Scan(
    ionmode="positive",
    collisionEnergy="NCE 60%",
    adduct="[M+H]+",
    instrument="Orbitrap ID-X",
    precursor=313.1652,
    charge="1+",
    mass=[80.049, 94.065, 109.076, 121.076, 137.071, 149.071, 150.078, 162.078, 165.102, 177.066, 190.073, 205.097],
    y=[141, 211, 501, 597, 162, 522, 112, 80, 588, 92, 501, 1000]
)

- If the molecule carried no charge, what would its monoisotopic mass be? 312.1586
- Which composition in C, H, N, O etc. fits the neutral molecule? C17H20N4O2
- Structure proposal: COc1cnc2c(c1)CCCN2C(=O)C1CC1c1ccnn1C
